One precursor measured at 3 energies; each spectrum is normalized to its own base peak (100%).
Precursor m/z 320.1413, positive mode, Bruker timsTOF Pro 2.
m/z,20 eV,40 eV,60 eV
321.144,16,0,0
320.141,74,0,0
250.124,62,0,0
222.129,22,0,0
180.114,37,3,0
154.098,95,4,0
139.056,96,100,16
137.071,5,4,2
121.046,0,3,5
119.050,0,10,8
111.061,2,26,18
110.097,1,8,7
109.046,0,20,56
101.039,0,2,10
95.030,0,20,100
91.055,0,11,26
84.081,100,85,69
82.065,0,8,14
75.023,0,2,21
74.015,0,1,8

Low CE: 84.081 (C5H10N+) most intense. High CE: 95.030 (C6H4F+) most intense.
ADDUCT	[M+H]+
FRAGMENTS	250.124 C14H17FNO2+, 222.129 C13H17FNO+, 139.056 C8H8FO+, 111.061 C7H8F+, 109.046 C7H6F+, 101.039 C8H5+, 95.030 C6H4F+, 84.081 C5H10N+
FORMULA	C16H18FN3O3
NAME	2-(3-fluorophenoxy)-1-[2-(1,2,4-oxadiazol-3-yl)piperidin-1-yl]propan-1-one
SMILES	CC(Oc1cccc(F)c1)C(=O)N1CCCCC1c1ncon1
